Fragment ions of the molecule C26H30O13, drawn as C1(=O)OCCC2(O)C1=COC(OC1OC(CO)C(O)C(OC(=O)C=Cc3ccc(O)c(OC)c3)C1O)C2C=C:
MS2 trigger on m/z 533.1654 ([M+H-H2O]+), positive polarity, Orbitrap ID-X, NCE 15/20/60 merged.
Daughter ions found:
faint: 149.0598 [C9H9O2+], 147.0441 [C9H7O2+], 97.0282 [C5H5O2+]. moderate: 339.1076 [C16H19O8+], 195.0654 [C10H11O4+], 117.0334 [C8H5O+]. intense: 177.0549 [C10H9O3+], 145.0284 [C9H5O2+].
